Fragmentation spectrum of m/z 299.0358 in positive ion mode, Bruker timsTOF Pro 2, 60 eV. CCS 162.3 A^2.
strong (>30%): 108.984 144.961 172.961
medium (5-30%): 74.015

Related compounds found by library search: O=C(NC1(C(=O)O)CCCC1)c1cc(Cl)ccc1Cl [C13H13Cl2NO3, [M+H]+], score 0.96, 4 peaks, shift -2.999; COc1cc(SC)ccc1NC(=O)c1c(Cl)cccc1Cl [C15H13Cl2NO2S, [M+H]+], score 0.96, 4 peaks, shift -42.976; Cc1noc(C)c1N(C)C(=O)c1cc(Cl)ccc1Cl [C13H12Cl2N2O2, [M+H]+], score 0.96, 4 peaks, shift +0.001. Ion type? [M+H]+. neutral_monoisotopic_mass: 298.0276. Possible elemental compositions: C13H12Cl2N2O2 (+3.2 ppm), C8H11FN2O7S (+4.8 ppm), C17H8F2OS (+7.2 ppm), C7H6F4N6OS (+8.5 ppm); 73 CHNOPSFCl formulas within 10 ppm. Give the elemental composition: C13H12Cl2N2O2. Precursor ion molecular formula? C13H13Cl2N2O2+. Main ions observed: 144.961 C6H3Cl2+; 108.984 C6H2Cl+; 74.015 C6H2+. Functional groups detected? amide, benzene ring, aryl chloride. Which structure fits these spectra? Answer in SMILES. Cc1cc(CN(C)C(=O)c2ccc(Cl)cc2Cl)no1.
